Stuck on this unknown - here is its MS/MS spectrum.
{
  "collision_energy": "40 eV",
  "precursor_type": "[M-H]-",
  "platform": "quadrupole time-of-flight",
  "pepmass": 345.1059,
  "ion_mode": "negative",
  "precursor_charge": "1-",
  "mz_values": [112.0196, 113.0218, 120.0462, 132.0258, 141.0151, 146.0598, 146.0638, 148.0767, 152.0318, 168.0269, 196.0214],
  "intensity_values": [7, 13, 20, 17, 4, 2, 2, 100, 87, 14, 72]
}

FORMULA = C18H16F2N2O3
NAME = 3,4-difluoro-N-[2-(8-hydroxy-1,2,3,4-tetrahydroquinolin-1-yl)-2-oxoethyl]benzamide
SMILES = O=C(NCC(=O)N1CCCc2cccc(O)c21)c1ccc(F)c(F)c1
